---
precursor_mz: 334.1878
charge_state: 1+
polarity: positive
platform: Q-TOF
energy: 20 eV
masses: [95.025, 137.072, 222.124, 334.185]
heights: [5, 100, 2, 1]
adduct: [M+H]+
formula: C16H23N5O3
fragments: 137.072 C7H9N2O+; 95.025 C4H3N2O+
smiles: CCCn1cc(C(=O)N2CCOCC2c2nnc(C(C)C)o2)cn1
name: 3-[5-(propan-2-yl)-1,3,4-oxadiazol-2-yl]-4-(1-propyl-1H-pyrazole-4-carbonyl)morpholine
